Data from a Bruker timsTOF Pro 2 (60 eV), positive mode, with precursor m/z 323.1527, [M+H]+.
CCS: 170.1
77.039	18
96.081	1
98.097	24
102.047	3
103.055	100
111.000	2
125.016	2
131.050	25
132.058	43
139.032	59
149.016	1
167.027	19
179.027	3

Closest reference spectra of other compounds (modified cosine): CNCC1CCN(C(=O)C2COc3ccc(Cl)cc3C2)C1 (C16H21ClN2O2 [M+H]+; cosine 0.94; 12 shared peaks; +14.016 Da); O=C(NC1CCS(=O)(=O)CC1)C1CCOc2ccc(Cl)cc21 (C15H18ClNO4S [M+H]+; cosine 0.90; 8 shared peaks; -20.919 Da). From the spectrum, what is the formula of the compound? C17H23ClN2O2. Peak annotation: 167.027 C9H8ClO+, 139.032 C8H8Cl+, 131.050 C9H7O+, 103.055 C8H7+, 98.097 C6H12N+. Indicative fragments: 77.039 = phenyl. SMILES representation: CNCC1CCCN(C(=O)C2COc3ccc(Cl)cc3C2)C1.
